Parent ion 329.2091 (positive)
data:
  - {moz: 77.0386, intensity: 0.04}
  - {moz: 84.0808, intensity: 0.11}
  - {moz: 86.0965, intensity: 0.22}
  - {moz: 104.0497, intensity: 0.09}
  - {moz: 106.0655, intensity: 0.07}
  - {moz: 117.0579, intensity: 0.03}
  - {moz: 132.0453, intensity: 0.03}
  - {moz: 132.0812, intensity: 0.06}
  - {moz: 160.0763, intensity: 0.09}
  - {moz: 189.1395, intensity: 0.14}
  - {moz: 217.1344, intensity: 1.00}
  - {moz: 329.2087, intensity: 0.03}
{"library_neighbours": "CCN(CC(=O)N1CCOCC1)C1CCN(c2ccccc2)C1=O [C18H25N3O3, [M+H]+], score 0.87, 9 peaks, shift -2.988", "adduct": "[M+H]+", "candidate_formulas": "C17H24N6O (+2.0 ppm), C16H28F4O2 (-2.2 ppm), C15H29N4O2P (-3.0 ppm), C14H30F2N2O2S (+6.8 ppm), C18H29FO4 (-9.6 ppm); 25 CHNOPSFCl formulas within 10 ppm", "formula": "C17H24N6O", "precursor_ion": "C17H25N6O+", "diagnostic_ions": "77.0386 = phenyl", "rdbe": "9", "smiles": "CCCn1nnnc1CN(CC)C1CCN(c2ccccc2)C1=O", "instrument": "Bruker timsTOF Pro 2", "collision_energy": "20/40/60 eV combined", "ccs": "180.8"}
